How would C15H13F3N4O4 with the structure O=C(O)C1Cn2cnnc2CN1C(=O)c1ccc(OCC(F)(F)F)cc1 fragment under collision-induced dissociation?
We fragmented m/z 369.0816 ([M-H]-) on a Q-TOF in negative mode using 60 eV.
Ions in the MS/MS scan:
big peaks (>30%): 160.0407 [C9H6NO2-]; 106.0426; 92.0270
mid-size peaks (5-30%): 175.0381 [C8H6F3O-]; 68.9959 [CF3-]; 134.0373; 120.0227
small peaks (<5%): 94.0403 [C4H4N3-]
Collision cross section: 186.8
